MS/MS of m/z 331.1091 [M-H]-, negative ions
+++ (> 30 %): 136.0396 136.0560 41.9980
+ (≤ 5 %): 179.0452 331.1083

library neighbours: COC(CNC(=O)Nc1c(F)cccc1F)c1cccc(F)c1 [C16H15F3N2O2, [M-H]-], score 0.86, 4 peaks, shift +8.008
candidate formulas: C13H22ClN4O2P (-1.5 ppm), C17H17FN2O4 (-2.6 ppm), C15H25ClN2S2 (+4.8 ppm); 39 CHNOPSFCl formulas within 5 ppm
formula: C17H17FN2O4
diagnostic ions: 41.9980 = cyanate
groups: methoxy; urea; benzene ring; aryl fluoride
smiles: COC(CNC(=O)Nc1ccc2c(c1)OCO2)c1cccc(F)c1
instrument: Orbitrap ID-X
collision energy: NCE 20%
